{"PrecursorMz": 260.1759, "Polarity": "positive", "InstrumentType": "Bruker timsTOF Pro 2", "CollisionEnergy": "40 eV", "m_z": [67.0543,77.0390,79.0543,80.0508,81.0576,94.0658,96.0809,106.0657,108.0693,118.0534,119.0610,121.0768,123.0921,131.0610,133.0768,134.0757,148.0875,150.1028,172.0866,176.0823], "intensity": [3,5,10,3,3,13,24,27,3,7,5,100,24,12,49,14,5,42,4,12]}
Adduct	[M+H]+
Neutral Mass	259.1685
Formula	C15H21N3O
Fragments	150.1028 C8H12N3+, 133.0768 C8H9N2+, 123.0921 C7H11N2+, 121.0768 C7H9N2+, 106.0657 C7H8N+
Smiles	CC1CN(C(=O)CCCC2CC2)Cc2cncnc21
Name	4-cyclopropyl-1-{8-methyl-5H,6H,7H,8H-pyrido[4,3-d]pyrimidin-6-yl}butan-1-one
